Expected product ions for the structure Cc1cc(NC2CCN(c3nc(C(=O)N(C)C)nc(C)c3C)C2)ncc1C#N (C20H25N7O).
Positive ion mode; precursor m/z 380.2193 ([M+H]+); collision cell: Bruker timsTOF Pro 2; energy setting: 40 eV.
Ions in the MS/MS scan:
      m/e        RA
 158.0723        41
 163.0989        31
 174.1033        45
 186.1033       100
 195.1254        20
 247.1558        57
 307.1674        22
 380.2204        50
